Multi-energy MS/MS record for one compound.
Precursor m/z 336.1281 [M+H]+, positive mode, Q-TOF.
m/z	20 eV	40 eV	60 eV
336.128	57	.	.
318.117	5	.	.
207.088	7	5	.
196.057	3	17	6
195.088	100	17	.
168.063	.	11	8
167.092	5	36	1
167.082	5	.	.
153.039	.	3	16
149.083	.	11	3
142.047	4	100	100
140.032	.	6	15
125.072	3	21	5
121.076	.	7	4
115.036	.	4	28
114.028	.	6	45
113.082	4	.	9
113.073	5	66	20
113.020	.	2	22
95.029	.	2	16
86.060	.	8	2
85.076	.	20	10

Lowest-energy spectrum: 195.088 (C8H11N4O2+) on top. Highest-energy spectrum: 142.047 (C7H6F2N+) on top.
Suggest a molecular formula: C15H15F2N5O2
Structure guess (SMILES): Cc1c(NC(=O)C2CC(=O)N(c3cc(F)cc(F)c3)C2)nnn1C
